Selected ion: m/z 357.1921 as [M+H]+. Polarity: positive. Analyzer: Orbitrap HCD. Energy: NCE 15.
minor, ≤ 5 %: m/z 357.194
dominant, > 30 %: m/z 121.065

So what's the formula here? C19H24N4O3. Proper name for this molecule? 3-(3-cyclopropyl-1,2,4-oxadiazol-5-yl)-N-[(4-methoxyphenyl)methyl]piperidine-1-carboxamide. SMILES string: COc1ccc(CNC(=O)N2CCCC(c3nc(C4CC4)no3)C2)cc1.
